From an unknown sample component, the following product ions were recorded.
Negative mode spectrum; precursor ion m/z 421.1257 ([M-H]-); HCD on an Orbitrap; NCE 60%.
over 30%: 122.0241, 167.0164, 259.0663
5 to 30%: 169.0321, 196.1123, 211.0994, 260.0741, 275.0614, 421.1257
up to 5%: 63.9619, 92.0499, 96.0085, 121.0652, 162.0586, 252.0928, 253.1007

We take [M-H]-, so the intact neutral weighs 421.1257 + 1.0073 = 422.1330 Da.
The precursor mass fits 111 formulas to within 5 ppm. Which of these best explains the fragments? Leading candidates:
C16H22F3N4O4P -0.2 ppm, 96%
C20H26N2O4S2 -1.0 ppm, 100%
C14H27N6O3PS2 +1.4 ppm, 100%
Parsimony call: C20H26N2O4S2 (-1.0 ppm, RDBE 9) beats C14H27N6O3PS2, which covers the fragments equally but needs more heteroatom kinds.
MS2 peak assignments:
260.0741 C14H14NO2S-, loss of C6H11NO2S
259.0663 C14H13NO2S-, loss of C6H12NO2S
169.0321 C8H9O2S-, loss of C12H16N2O2S
167.0164 C8H7O2S-, loss of C12H18N2O2S
63.9619 O2S-, loss of C20H25N2O2S
All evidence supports C20H26N2O4S2 with the connectivity c1(NS(=O)(=O)c2cc(C)ccc2C)ccc(S(=O)(=O)NC2CCCCC2)cc1.
